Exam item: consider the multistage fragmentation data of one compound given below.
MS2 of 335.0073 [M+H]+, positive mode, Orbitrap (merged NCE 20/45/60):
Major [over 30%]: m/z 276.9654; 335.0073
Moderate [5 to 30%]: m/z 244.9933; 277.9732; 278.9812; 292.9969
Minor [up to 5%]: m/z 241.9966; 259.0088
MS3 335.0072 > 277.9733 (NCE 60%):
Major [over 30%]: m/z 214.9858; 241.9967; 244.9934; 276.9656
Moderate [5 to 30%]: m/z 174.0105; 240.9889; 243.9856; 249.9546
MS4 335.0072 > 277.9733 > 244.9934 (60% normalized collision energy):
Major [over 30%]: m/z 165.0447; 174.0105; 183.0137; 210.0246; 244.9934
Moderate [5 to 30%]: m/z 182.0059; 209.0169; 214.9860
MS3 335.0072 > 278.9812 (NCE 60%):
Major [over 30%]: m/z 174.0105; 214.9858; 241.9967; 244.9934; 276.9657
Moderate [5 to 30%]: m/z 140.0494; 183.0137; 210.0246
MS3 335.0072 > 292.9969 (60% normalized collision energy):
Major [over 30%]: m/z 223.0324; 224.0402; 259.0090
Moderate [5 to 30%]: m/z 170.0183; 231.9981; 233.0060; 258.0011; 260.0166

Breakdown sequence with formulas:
C15H12ClN2OS2+ -(C3H4O)-> C12H8ClN2S2+
C15H12ClN2OS2+ -(C2H2O)-> C13H10ClN2S2+
MolecularFormula: C15H11ClN2OS2. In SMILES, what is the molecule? CC(=O)CSc1ncnc2scc(-c3ccc(Cl)cc3)c12.
